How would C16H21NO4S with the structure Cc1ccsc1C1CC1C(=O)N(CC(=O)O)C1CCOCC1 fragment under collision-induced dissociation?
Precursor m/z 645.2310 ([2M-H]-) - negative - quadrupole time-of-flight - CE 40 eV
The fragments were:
322.112 / 100 <C16H20NO4S->
278.123 / 27 <C15H20NO2S->
163.023 / 8 <C9H7OS->
250.127 / 3 <C14H20NOS->
